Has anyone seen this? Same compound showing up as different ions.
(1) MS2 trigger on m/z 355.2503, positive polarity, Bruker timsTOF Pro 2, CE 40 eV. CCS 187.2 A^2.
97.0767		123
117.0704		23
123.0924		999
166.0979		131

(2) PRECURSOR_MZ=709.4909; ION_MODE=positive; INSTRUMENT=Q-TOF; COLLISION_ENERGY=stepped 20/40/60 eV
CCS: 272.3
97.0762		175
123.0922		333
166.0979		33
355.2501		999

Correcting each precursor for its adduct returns 354.2430 from 355.2503 as [M+H]+, 354.2418 from 709.4909 as [2M+H]+.
{"formula": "C21H30N4O", "fragments": "from the [2M+H]+ precursor, 355.2501 C21H31N4O+; 166.0979 C8H12N3O+; 123.0922 C7H11N2+; 97.0762 C5H9N2+", "smiles": "Cc1nn(C)cc1C(C)NC(=O)NCC1CC(C(C)C)c2ccccc21"}
